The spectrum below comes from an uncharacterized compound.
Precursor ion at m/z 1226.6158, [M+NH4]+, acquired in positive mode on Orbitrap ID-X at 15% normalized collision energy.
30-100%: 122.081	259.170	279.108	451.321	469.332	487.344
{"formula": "C57H92O27", "smiles": "CC1OC(OC2C(OC(=O)C34CCC(C)(C)CC3C3=CCC5C6(C)CC(O)C(OC7OC(CO)C(O)C(O)C7O)C(C)(CO)C6C(O)CC5(C)C3(C)CC4)OCC(O)C2O)C(O)C(O)C1OC1OCC(O)C(OC2OCC(O)(CO)C2O)C1O", "name": "Butyroside A", "main_family": "Sapotaceae"}
